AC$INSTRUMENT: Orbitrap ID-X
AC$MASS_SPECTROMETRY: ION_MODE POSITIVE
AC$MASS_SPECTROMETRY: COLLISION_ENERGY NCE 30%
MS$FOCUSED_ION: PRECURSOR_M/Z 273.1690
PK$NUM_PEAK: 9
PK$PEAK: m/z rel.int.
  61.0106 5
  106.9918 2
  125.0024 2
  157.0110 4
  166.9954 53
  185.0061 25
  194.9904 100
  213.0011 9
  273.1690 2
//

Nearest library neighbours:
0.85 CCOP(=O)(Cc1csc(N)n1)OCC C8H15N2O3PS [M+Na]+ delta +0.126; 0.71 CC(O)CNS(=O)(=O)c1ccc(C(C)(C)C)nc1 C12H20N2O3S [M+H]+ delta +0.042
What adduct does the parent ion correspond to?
[M+Na]+
Give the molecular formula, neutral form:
C13H22N4O
